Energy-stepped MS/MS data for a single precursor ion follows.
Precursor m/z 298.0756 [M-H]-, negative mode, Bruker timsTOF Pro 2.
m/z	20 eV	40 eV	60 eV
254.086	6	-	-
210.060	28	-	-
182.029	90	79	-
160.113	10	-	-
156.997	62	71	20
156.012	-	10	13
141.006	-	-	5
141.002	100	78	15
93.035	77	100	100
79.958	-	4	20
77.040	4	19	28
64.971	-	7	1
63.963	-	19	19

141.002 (C6H5O2S-) dominates at low energy and 93.035 (C6H5O-) at high energy.
{"fragments": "210.060 C10H12NO2S-, 182.029 C8H8NO2S-, 156.997 C6H5O3S-, 156.012 C6H6NO2S-, 141.002 C6H5O2S-, 93.035 C6H5O-, 79.958 O3S-, 77.040 C6H5-", "formula": "C13H17NO5S", "smiles": "CCC1COCCN1S(=O)(=O)c1ccccc1C(=O)O"}
